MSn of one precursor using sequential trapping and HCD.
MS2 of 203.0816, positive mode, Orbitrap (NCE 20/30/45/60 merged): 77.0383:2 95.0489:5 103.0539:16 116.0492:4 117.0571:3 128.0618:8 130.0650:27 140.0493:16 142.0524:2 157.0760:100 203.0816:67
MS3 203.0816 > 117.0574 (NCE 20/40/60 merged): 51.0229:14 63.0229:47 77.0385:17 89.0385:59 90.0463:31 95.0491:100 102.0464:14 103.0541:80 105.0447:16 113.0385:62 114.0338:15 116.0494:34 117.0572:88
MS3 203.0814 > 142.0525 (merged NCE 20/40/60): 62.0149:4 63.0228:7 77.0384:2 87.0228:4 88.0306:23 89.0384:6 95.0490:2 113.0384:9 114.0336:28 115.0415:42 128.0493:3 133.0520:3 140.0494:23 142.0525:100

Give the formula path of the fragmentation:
C11H11N2O2+ -(C2H5O2)-> C9H6N2+
1. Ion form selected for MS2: [M+H]+
2. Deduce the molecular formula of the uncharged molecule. C11H10N2O2
3. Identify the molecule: 3-(Phenyl)-1H-pyrazole-4-acetic acid
4. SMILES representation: O=C(O)Cc1cn[nH]c1-c1ccccc1
